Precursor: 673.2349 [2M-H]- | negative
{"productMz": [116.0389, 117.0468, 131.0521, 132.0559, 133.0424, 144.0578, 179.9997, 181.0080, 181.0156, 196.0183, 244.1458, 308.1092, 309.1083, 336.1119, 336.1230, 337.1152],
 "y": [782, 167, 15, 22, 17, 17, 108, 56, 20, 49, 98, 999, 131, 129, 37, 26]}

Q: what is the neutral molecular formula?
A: C14H19N5O3S
Q: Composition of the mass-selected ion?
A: C28H37N10O6S2-
Q: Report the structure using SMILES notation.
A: CC1CC(CNS(=O)(=O)c2cccc(-n3cnnn3)c2)CCO1
Q: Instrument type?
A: Bruker timsTOF Pro 2
Q: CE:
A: 60 eV
Q: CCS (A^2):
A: 246.3
